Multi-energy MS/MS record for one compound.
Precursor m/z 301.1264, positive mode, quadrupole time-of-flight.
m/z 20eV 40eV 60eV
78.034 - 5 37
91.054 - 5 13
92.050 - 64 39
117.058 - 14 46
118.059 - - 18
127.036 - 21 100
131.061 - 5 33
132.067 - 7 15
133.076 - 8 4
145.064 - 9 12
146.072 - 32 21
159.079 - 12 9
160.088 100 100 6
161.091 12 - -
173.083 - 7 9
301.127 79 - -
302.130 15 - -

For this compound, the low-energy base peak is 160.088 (C9H10N3+) and the high-energy base peak is 127.036 (C7H5F2+).
Question: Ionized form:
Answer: [M+H]+
Question: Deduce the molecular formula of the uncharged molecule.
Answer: C16H14F2N4
Question: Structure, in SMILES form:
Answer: Fc1ccc(F)c(CNCc2ccc(-n3cccn3)nc2)c1
